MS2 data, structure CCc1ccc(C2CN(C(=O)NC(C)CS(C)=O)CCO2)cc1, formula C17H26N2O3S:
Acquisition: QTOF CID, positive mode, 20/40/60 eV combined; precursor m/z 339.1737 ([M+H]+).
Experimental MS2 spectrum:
above 30% of base peak | 192.1388 [C12H18NO+] / 275.1761 [C16H23N2O2+]
5-30% | 105.0376 [C4H9OS+] / 117.0677 [C4H9N2O2+] / 119.0861 [C9H11+] / 130.0663 [C9H8N+] / 132.0829 / 147.1047 [C10H13N+] / 148.0430 [C5H10NO2S+] / 218.1181 [C13H16NO2+] / 321.1643 [C17H25N2O2S+] / 339.1744 [C17H27N2O3S+]
below 5% | 91.0549 [C7H7+] / 105.0706 [C8H9+] / 127.0871 [C6H11N2O+] / 131.0834 [C5H11N2O2+]
